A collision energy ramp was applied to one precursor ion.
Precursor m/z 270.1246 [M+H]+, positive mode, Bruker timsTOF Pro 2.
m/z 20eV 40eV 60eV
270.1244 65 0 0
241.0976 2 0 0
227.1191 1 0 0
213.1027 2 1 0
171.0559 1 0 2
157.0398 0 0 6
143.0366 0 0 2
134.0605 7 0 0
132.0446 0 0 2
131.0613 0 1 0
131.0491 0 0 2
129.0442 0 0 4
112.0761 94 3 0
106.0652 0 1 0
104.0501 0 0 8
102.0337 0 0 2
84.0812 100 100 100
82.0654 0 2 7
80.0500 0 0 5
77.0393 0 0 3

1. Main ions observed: 84.0812 C5H10N+
2. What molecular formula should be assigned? C15H15N3O2
3. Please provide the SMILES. c1ccc2oc(-c3noc(C4CCCNC4)n3)cc2c1
